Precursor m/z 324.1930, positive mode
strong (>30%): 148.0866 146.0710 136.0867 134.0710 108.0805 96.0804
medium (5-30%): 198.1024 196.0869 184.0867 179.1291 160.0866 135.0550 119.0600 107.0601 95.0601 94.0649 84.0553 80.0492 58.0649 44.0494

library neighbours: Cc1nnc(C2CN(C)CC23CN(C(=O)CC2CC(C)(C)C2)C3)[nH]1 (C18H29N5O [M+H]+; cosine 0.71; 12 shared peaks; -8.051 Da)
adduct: [M+H]+
candidate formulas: C13H26FN3O5 (+0.2 ppm), C17H21N7 (-0.4 ppm), C9H25N9O2S (+1.6 ppm); 13 CHNOPSFCl formulas within 5 ppm
formula: C17H21N7
groups: tertiary amine, nitrile, pyridine, pyrrolidine
smiles: Cc1nc(C2CN(C)CC23CN(c2ccc(C#N)c(C)n2)C3)n[nH]1
name: 2-methyl-6-[6-methyl-8-(5-methyl-4H-1,2,4-triazol-3-yl)-2,6-diazaspiro[3.4]octan-2-yl]pyridine-3-carbonitrile
instrument: Orbitrap ID-X
collision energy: NCE 60%
